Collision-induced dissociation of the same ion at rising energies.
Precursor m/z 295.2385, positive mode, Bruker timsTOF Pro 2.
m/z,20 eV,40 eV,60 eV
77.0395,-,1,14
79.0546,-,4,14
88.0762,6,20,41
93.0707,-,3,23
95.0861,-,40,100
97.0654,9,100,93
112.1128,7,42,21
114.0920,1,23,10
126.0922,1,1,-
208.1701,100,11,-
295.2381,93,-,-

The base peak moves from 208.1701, C13H22NO+, at the lowest energy to 95.0861, C7H11+, at the highest.
{"adduct": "[M+H]+", "formula": "C17H30N2O2", "smiles": "CC1(C)CC1C(=O)NCC1(N2CCOCC2)CCCCC1", "name": "(1S)-2,2-dimethyl-N-{[1-(morpholin-4-yl)cyclohexyl]methyl}cyclopropane-1-carboxamide"}
